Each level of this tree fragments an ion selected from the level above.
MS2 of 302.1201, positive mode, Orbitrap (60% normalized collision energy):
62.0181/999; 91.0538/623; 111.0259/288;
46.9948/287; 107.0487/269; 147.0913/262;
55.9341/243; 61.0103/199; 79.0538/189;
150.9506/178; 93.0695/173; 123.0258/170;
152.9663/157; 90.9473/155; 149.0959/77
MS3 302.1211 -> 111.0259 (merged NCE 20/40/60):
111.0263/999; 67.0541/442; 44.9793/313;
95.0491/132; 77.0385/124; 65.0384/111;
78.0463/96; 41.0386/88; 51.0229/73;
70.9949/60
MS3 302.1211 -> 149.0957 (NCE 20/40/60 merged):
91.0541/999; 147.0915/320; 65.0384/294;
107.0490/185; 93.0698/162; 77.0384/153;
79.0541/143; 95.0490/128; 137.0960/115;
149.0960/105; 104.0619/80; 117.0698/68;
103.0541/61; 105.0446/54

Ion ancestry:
C17H20NO2S+ -(C11H13NO2)-> C6H7S+
C17H20NO2S+ -(C7H7NOS)-> C10H13O+
{"adduct": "[M+H-H2O]+", "formula": "C17H21NO3S", "smiles": "c1ccc(C(O)CNC(=O)COc2ccc(C(C)C)cc2)s1"}
